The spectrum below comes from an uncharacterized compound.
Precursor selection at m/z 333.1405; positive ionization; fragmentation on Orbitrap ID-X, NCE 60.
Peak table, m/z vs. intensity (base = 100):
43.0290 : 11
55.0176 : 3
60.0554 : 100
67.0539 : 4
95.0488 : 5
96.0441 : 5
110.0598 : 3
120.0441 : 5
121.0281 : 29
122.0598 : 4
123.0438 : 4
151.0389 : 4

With [M+H]+ as the ion type, we get M = 333.1405 - 1.0073 = 332.1332.
Taking C12H20N4O7 from the 34 candidates at 5 ppm (+0.1 ppm error, RDBE 5).
Top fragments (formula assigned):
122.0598 C7H8NO+, loss of C5H13N3O6
120.0441 C7H6NO+, loss of C5H15N3O6
110.0598 C6H8NO+, loss of C6H13N3O6
96.0441 C5H6NO+, loss of C7H15N3O6
60.0554 CH6N3+, loss of C11H15NO7
55.0176 C3H3O+, loss of C9H18N4O6
43.0290 CH3N2+, loss of C11H18N2O7
Substructure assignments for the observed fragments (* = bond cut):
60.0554 *N=C(N)N
The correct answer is Zanamivir, C12H20N4O7, SMILES CC(=O)NC1C(N=C(N)N)C=C(C(=O)O)OC1C(O)C(O)CO.
